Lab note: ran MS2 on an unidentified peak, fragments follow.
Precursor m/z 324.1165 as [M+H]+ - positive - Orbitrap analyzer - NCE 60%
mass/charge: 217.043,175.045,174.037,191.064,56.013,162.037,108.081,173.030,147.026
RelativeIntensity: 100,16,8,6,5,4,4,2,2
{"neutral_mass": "323.1092", "fragments": "217.043 C11H9N2OS+, 191.064 C10H11N2S+, 175.045 C10H9NS+, 174.037 C10H8NS+, 162.037 C9H8NS+, 108.081 C7H10N+, 56.013 C2H2NO+", "formula": "C18H17N3OS", "groups": "urea; benzene ring; pyridine; thiophene", "smiles": "Cc1cccc(NC(=O)NCc2cncc(-c3ccsc3)c2)c1"}
